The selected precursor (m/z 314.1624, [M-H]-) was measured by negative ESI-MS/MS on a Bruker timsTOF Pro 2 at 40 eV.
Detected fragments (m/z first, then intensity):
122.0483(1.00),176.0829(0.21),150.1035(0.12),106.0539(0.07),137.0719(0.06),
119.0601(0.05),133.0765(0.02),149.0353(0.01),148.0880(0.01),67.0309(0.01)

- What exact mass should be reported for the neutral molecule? 315.1695
- Composition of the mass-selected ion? C16H20N5O2-
- Fragment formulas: 176.0829 C9H10N3O-, 150.1035 C8H12N3-, 137.0719 C7H9N2O-, 119.0601 C7H7N2-, 106.0539 C6H6N2-
- Identify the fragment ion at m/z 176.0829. C9H10N3O-
- Fragment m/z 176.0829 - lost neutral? C7H10N2O
- Anyone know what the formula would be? C16H21N5O2
- Anyone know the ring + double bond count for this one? 9
- Which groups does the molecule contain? methoxy; urea; pyridine; piperidine; pyrazole
- What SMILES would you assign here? C1CCCC(c2cn[nH]c2)N1C(=O)Nc1cc(C)cnc1OC
